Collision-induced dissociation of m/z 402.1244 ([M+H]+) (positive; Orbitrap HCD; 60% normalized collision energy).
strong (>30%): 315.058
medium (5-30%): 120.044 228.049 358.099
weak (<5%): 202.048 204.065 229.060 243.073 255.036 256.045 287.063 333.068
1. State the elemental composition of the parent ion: C20H18F2N3O4+
2. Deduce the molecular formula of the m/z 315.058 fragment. C16H9F2N2O3+
3. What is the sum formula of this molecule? C20H17F2N3O4
4. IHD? 13
5. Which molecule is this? METHYL 3-(3,5-DIFLUOROPHENYL)-2-(MORPHOLIN-4-YL)-4-OXO-3,4-DIHYDROQUINAZOLINE-7-CARBOXYLATE
6. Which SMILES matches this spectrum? COC(=O)c1ccc2c(=O)n(-c3cc(F)cc(F)c3)c(N3CCOCC3)nc2c1
